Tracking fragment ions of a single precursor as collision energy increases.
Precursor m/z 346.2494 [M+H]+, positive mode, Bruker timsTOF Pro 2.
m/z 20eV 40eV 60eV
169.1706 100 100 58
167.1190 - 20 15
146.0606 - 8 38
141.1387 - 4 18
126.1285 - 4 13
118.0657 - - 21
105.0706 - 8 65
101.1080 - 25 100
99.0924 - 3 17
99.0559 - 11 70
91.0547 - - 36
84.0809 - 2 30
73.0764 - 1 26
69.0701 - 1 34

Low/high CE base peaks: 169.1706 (C10H21N2+) / 101.1080 (C5H13N2+).
Which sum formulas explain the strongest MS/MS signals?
169.1706 C10H21N2+, 167.1190 C9H15N2O+, 146.0606 C9H8NO+, 141.1387 C8H17N2+, 126.1285 C8H16N+, 118.0657 C8H8N+, 105.0706 C8H9+, 101.1080 C5H13N2+
Molecular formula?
C20H31N3O2
Putative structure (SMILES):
COCc1ccccc1CNC(=O)N1CCCN(C2CCCC2)CC1
